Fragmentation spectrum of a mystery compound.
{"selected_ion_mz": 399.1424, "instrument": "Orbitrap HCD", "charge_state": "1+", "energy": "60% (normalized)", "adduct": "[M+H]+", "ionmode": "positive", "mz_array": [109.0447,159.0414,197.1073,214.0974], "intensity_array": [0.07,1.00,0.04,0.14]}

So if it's [M+H]+, the molecule itself is 399.1424 - 1.0073 = 398.1351 Da.
Mass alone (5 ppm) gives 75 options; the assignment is C21H17F3N4O, error -0.8 ppm, RDBE 14.
Identify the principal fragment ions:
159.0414 C8H6F3+, loss of C13H12N4O
109.0447 C7H6F+, loss of C14H12F2N4O
For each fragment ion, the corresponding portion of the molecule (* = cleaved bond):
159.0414 *Cc1cccc(C(F)(F)F)c1
The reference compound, Cc1ccc(-n2ncc3c(=O)n(Cc4cccc(C(F)(F)F)c4)cnc32)c(C)c1, has the formula C21H17F3N4O.
